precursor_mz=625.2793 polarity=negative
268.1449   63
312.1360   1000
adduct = [2M-H]-
formula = C17H19N3O3
precursor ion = C34H37N6O6-
groups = carboxylic acid; amide; benzene ring; pyrrolidine; pyrazole
smiles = Cc1ccn(-c2ccc(C(=O)N3CCCC3CC(=O)O)cc2)n1
instrument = Bruker timsTOF Pro 2
collision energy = 20 eV
ccs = 242.9
